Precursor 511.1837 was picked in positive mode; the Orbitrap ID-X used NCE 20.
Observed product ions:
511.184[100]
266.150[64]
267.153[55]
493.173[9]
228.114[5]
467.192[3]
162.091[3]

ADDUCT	[M+H]+
NEUTRAL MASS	510.1766
PRECURSOR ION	C28H26F3N2O4+
FRAGMENTS	493.173 C28H24F3N2O3+, 467.192 C27H26F3N2O2+
NEUTRAL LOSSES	H2O (water) to 493.173, CO2 (carbon dioxide) to 467.192
FORMULA	C28H25F3N2O4
RDBE	16
GROUPS	carboxylic acid, ketone, methoxy, tertiary amine, benzene ring, pyridine, piperidine
SMILES	COc1ccc2nccc(C(=O)CCC3CCN(CC#Cc4cc(F)cc(F)c4F)CC3C(=O)O)c2c1
